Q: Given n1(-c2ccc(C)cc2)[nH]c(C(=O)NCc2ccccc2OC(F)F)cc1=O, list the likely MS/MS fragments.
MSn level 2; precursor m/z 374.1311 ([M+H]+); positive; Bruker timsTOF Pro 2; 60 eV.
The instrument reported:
> (77.0391 13)
> (79.0547 14)
> (83.0297 21)
> (91.0547 12)
> (103.0547 7)
> (106.0658 6)
> (107.0494 10)
> (109.0450 100)
> (118.0654 8)
> (128.0500 4)
> (130.0529 6)
> (130.0655 8)
> (145.0766 4)
> (146.0604 16)
> (158.0480 5)
> (201.0664 23)
Ion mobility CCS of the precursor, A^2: 190.6
